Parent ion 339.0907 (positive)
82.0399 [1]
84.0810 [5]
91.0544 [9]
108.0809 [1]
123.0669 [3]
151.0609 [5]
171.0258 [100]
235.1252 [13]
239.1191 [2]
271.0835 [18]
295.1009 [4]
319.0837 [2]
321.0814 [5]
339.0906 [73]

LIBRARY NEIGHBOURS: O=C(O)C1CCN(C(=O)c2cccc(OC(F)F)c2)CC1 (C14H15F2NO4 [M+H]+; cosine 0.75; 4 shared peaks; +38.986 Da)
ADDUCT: [M+H]+
FORMULA: C14H12F2N4O4
PRECURSOR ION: C14H13F2N4O4+
FRAGMENTS: 321.0814 C14H11F2N4O3+; 171.0258 C8H5F2O2+; 151.0609 C6H7N4O+
SMILES: O=C(O)C1Cn2cnnc2CN1C(=O)c1cccc(OC(F)F)c1
INSTRUMENT: Bruker timsTOF Pro 2
COLLISION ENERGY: 20 eV
CCS: 174.6
